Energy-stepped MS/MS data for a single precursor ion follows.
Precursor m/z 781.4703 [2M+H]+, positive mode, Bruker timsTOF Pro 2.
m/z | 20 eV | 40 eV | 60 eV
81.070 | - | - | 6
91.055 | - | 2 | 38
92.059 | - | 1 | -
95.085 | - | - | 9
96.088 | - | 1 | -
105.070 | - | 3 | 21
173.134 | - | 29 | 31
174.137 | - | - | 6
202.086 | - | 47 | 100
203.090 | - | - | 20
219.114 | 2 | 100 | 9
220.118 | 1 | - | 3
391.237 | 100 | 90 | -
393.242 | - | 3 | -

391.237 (C25H31N2O2+) is most intense at low collision energy but is overtaken by 202.086 (C12H12NO2+) at high collision energy.
Determine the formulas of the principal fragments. 391.237 C25H31N2O2+; 219.114 C12H15N2O2+; 202.086 C12H12NO2+; 173.134 C13H17+; 105.070 C8H9+; 91.055 C7H7+. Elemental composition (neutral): C25H30N2O2. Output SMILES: O=C(NC(c1ccccc1)C1CCCCC1)c1cccc(CN2CCCC2=O)c1. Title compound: N-[cyclohexyl(phenyl)methyl]-3-[(2-oxopyrrolidin-1-yl)methyl]benzamide.
